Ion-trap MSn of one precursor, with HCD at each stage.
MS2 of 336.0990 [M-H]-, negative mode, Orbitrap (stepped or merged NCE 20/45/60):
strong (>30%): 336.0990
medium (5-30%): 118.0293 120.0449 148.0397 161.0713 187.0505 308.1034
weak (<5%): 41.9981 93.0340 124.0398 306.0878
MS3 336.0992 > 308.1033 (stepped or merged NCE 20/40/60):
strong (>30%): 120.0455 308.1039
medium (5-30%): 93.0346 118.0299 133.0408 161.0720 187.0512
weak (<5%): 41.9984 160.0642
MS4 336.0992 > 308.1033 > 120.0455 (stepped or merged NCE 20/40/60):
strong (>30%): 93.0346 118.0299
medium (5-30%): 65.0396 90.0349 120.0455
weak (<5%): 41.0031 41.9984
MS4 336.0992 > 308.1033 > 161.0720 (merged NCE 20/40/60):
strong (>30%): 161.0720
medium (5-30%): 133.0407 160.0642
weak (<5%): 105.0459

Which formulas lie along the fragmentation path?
C18H14N3O4- -(CO)-> C17H14N3O3- -(C10H8N2O2)-> C7H6NO-
C18H14N3O4- -(CO)-> C17H14N3O3- -(C8H5NO2)-> C9H9N2O-
1. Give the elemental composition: C18H15N3O4
2. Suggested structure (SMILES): O=C1CCc2cc(NC(=O)c3ccc4c(c3)OCC(=O)N4)ccc2N1
